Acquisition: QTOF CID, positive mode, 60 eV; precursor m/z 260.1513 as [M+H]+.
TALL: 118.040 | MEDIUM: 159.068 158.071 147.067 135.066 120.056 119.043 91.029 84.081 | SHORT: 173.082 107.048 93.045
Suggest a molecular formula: C13H17N5O
Structure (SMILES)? CC(=O)N1CCC(CNc2ncnc3[nH]ccc23)C1
What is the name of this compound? 1-{3-[({7H-pyrrolo[2,3-d]pyrimidin-4-yl}amino)methyl]pyrrolidin-1-yl}ethan-1-one
